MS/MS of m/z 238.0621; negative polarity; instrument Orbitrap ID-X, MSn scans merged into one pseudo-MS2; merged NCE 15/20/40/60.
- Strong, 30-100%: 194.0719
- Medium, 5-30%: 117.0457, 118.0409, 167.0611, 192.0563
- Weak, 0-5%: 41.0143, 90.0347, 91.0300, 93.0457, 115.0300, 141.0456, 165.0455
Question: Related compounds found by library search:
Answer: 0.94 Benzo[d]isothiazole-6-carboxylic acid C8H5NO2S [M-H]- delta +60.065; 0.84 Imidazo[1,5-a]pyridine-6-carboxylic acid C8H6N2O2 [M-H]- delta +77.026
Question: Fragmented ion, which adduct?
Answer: [M-H]-
Question: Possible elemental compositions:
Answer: C13H9N3O2 (-0.4 ppm), C5H11ClFN7O (-1.6 ppm), C10H13ClF3N (+2.2 ppm), C8H10ClN7 (+3.2 ppm), C8H12F3N3S (-4.3 ppm); 6 CHNOPSFCl formulas within 5 ppm
Question: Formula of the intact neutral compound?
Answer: C13H9N3O2
Question: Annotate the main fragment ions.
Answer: 194.0719 C12H8N3-, 192.0563 C12H6N3-, 117.0457 C7H5N2-
Question: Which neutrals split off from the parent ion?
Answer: CO2 (carbon dioxide) to 194.0719, CH2O2 (formic acid (or H2O + CO)) to 192.0563
Question: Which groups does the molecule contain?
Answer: carboxylic acid, benzene ring, pyridine, imidazole
Question: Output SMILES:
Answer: O=C(O)c1cccnc1-n1cnc2ccccc21
